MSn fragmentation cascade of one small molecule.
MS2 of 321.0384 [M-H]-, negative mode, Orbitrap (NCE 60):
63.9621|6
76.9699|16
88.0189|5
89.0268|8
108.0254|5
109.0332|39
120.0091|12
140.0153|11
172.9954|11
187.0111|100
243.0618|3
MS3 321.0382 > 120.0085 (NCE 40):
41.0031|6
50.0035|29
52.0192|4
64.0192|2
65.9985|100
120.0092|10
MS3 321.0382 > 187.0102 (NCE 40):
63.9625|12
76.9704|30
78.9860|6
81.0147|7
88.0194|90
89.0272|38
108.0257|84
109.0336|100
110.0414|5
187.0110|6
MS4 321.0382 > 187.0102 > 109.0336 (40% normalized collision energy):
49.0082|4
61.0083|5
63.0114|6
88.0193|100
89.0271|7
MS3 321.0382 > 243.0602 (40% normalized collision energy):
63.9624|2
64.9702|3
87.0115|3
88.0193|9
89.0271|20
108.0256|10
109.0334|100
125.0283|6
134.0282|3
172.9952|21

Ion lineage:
C11H14FN2O4S2- -(CH2O2S)-> C10H12FN2O2S-
Formula: C11H15FN2O4S2
Smiles: N1(S(=O)(=O)c2ccc(NS(C)(=O)=O)cc2F)CCCC1
